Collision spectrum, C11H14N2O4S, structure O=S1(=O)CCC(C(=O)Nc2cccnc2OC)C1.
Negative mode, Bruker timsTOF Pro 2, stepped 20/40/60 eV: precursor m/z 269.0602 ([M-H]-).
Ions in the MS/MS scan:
Small peaks: 221.0388 [C10H9N2O2S-]
Mid-size peaks: 205.0982 [C11H13N2O2-]	135.0197 [C6H3N2O2-]	173.0719 [C10H9N2O-]	63.9622 [O2S-]
Big peaks: 269.0598 [C11H13N2O4S-]	90.9855 [C2H3O2S-]	203.0825 [C11H11N2O2-]
